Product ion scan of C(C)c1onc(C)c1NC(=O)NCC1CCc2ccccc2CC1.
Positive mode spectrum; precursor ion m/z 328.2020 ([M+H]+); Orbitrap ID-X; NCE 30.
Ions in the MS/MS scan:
86.060|100% "C4H8NO+";110.060|39% "C6H8NO+";127.086|21% "C6H11N2O+";58.065|17% "C3H8N+";100.075|9% "C5H10NO+";117.069|7% "C9H9+";159.116|5% "C12H15+";71.060|2% "C3H7N2+".
